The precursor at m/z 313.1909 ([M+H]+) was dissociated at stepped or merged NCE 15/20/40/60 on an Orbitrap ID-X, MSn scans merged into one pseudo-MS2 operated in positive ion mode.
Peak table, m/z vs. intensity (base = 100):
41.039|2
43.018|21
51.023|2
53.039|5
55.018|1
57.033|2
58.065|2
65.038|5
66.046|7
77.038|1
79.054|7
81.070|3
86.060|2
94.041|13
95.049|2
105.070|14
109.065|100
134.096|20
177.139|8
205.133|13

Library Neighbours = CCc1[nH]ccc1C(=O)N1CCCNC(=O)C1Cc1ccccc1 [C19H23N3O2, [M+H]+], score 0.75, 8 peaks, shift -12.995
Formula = C19H24N2O2
